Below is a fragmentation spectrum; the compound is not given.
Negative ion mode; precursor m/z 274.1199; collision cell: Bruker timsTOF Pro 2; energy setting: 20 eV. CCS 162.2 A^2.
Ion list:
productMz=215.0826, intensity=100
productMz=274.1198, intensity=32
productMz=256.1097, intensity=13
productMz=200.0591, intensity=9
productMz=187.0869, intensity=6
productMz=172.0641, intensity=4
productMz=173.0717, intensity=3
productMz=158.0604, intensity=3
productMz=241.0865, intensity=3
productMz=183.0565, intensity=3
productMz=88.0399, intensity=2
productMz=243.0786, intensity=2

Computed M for [M-H]-: 274.1199 + 1.0073 = 275.1272
Formula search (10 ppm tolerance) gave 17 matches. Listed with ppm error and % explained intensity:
C14H17N3O3 +0.7 ppm, 100%
C10H21F3NO2P +3.5 ppm, 98%
C9H18ClN7O +3.8 ppm, 94%
C8H18N7O2P +4.4 ppm, 99%
C9H17F4N3O2 +5.4 ppm, 95%
Going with C14H17N3O3 here - most fragments fit it, +0.7 ppm off, RDBE 8.
Annotated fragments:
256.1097 C14H14N3O2-, loss of water (H2O)
215.0826 C12H11N2O2-, loss of C2H5NO
200.0591 C11H8N2O2-, loss of C3H8NO
187.0869 C11H11N2O-, loss of C3H5NO2
172.0641 C10H8N2O-, loss of C4H8NO2
The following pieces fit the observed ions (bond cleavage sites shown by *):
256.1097 *C(CNc1ccnc2ccc(OC)cc12)C(=O)NC
215.0826 *C(O)CNc1ccnc2ccc(OC)cc12
200.0591 *Oc1ccc2nccc(NCC(*)O)c2c1
187.0869 *CNc1ccnc2ccc(OC)cc12
Correct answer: CNC(=O)C(O)CNc1ccnc2ccc(OC)cc12 with formula C14H17N3O3
